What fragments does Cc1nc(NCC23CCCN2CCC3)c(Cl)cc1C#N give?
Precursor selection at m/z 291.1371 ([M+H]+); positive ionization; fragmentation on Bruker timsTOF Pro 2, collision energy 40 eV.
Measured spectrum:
strong (>30%): 124.1127 [C8H14N+]
medium (5-30%): 96.0815 [C6H10N+] 110.0972 [C7H12N+]
weak (<5%): 95.0856 [C7H11+]
